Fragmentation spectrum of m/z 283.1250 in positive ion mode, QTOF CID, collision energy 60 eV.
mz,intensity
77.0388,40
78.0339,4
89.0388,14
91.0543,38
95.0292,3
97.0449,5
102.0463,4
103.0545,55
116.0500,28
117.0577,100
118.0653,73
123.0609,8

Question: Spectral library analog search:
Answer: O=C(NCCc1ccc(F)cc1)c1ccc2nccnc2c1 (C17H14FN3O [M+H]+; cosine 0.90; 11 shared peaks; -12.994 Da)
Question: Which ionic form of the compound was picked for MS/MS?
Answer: [M+H]+
Question: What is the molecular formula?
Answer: C17H15FN2O
Question: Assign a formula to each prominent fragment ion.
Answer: 118.0653 C8H8N+; 117.0577 C8H7N+; 103.0545 C8H7+
Question: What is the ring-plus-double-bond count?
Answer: 11
Question: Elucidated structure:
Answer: O=C(NCCc1ccc(F)cc1)c1cc2ccccn2c1
